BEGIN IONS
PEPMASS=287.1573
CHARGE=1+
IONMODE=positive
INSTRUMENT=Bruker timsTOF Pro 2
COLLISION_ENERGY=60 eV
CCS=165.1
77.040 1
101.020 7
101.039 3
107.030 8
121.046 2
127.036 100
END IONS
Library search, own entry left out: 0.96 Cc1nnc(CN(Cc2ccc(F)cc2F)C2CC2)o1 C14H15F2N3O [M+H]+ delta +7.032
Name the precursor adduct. [M+H]+
Based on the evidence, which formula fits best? C14H20F2N2O2
Title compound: 1-[1-(2,4-difluorophenyl)-2-methylpropyl]-3-[(2R)-2-hydroxypropyl]urea
Canonical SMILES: CC(O)CNC(=O)NC(c1ccc(F)cc1F)C(C)C
